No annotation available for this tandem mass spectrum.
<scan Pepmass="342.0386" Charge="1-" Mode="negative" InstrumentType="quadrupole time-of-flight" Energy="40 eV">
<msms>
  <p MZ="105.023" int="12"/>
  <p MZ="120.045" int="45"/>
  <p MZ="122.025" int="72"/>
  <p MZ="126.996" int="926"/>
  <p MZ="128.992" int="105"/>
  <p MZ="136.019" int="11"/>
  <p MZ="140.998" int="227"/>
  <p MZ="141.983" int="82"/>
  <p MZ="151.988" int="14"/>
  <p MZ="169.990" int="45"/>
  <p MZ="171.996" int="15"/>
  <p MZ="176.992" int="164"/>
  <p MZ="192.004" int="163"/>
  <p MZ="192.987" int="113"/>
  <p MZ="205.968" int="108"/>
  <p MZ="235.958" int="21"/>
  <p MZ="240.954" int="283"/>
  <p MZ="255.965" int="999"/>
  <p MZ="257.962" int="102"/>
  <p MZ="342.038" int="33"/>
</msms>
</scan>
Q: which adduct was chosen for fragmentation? [M-H]-. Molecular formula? C12H16ClF2NO4S. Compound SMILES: CCCC(O)CNS(=O)(=O)c1ccc(OC(F)F)c(Cl)c1.
